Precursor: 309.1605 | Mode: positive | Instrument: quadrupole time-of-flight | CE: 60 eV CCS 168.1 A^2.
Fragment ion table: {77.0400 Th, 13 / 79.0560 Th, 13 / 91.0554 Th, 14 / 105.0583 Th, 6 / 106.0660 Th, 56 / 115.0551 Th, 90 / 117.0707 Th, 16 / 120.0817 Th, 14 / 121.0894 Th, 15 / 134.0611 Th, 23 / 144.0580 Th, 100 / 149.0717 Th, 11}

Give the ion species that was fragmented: [M+H]+
Formula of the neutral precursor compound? C19H20N2O2
Annotation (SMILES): c1ccc2oc(CCNC(=O)c3cccc(N(C)C)c3)cc2c1
